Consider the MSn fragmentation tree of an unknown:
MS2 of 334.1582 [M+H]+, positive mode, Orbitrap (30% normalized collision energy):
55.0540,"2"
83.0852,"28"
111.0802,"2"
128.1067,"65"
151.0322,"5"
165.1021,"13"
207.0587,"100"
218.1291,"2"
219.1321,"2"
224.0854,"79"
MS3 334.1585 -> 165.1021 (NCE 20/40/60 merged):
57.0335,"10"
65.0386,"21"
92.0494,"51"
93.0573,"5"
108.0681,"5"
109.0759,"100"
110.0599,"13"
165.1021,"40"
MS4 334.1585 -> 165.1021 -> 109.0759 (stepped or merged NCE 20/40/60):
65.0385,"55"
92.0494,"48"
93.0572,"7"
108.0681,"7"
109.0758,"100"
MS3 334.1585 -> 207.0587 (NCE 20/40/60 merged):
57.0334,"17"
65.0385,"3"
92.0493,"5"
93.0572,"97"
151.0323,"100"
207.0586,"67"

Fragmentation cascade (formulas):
C17H24N3O2S+ -(C8H11NOS)-> C9H13N2O+ -(C3H4O)-> C6H9N2+
C17H24N3O2S+ -(C7H13NO)-> C10H11N2OS+
1. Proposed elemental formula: C17H23N3O2S
2. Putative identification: N-{[3-(propanoylamino)phenyl]carbamothioyl}cyclohexanecarboxamide
3. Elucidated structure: CCC(=O)Nc1cccc(NC(=S)NC(=O)C2CCCCC2)c1
